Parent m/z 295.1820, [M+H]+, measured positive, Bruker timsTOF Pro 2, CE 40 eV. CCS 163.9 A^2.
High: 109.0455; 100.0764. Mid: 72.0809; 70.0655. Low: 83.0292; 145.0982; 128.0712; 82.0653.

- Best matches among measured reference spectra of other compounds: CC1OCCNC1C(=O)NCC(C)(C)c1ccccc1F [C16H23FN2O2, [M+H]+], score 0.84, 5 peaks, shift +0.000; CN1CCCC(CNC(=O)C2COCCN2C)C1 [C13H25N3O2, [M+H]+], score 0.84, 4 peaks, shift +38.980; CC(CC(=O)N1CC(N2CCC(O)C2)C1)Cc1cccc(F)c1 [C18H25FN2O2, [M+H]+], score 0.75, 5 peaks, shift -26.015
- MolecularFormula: C16H23FN2O2
- RDB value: 6
- Can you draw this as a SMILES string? CC1CN(C(C)CCc2cccc(F)c2)CC(C(N)=O)O1
